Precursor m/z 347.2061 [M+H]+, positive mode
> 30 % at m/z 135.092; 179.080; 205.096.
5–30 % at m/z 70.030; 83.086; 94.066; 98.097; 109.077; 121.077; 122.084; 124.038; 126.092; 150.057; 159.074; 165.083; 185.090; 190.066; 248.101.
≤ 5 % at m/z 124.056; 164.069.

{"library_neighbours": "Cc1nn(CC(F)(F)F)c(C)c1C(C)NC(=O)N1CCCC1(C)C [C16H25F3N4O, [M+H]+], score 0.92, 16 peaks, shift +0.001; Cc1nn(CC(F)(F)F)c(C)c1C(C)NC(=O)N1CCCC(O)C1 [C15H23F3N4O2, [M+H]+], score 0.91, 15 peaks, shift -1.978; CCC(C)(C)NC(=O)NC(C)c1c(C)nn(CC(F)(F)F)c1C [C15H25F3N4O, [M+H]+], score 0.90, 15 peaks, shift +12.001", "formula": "C16H25F3N4O", "rdbe": "5", "smiles": "C(n1nc(C)c(C(C)NC(=O)N2CCCCCC2)c1C)C(F)(F)F", "instrument": "Bruker timsTOF Pro 2", "collision_energy": "60 eV", "ccs": "182.0"}
